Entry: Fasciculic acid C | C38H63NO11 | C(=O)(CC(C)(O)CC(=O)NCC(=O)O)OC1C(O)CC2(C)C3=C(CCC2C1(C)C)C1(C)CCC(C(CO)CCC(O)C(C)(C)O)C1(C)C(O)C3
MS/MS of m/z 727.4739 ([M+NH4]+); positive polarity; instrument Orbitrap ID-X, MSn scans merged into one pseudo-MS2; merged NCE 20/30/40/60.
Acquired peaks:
43.0179	9
53.0386	27
76.0392	9
85.0284	3
99.0440	9
103.0388	4
109.0284	65
110.0600	8
127.0389	4
138.0550	40
156.0653	10
165.0700	3
166.0499	18
184.0606	15
202.0710	26
220.0819	100
237.1163	5
419.3316	7
437.3423	10
455.3528	4
